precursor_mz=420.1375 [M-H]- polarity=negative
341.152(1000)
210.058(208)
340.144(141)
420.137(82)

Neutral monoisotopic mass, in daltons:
421.1460
Give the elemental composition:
C23H23N3O3S
Deduced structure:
CS(=O)(=O)N1CCCc2cc(C(=O)Nc3ccc(Cc4ccncc4)cc3)ccc21
Instrument:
Orbitrap ID-X
Which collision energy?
30% (normalized)
